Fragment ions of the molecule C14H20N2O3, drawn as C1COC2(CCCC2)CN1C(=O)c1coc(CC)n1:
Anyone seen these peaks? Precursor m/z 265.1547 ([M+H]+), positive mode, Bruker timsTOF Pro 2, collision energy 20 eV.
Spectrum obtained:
m_z 81.070 relInt 10 annotation C6H9+
m_z 124.040 relInt 12 annotation C6H6NO2+
m_z 124.113 relInt 8 annotation C8H14N+
m_z 142.050 relInt 8
m_z 167.082 relInt 65 annotation C8H11N2O2+
m_z 168.066 relInt 7 annotation C8H10NO3+
m_z 185.093 relInt 100 annotation C8H13N2O3+
m_z 265.155 relInt 51 annotation C14H21N2O3+
